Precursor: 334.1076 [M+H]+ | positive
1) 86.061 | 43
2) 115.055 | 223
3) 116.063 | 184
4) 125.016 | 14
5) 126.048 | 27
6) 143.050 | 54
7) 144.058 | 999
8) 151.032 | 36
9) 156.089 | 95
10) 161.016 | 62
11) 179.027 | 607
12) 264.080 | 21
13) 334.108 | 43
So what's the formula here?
C15H16ClN5O2
Product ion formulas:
179.027 C10H8ClO+; 161.016 C10H6Cl+; 156.089 C5H10N5O+; 151.032 C9H8Cl+; 143.050 C10H7O+; 116.063 C9H8+; 115.055 C9H7+; 86.061 C4H8NO+
Structure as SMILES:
O=C(C1CC1c1ccccc1Cl)N1CCOCC1c1nnn[nH]1
Which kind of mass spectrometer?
Bruker timsTOF Pro 2
Which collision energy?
20/40/60 eV combined
CCS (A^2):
173.9
